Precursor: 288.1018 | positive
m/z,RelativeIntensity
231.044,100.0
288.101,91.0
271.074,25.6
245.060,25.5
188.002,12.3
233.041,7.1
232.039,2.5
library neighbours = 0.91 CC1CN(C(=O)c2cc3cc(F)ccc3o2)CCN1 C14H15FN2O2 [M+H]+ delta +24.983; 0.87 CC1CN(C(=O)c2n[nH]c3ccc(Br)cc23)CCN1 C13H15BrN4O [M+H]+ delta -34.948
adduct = [M+H]+
candidate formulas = C10H15FN5O2P (-0.8 ppm), C11H17N3O4S (+1.9 ppm), C8H15F2N3O6 (+5.7 ppm); 39 CHNOPSFCl formulas within 10 ppm
formula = C11H17N3O4S
groups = amide; secondary amine; sulfonamide; piperazine; furan
smiles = CNS(=O)(=O)c1ccc(C(=O)N2CCNC(C)C2)o1
instrument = Bruker timsTOF Pro 2
collision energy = 20 eV
ccs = 168.8
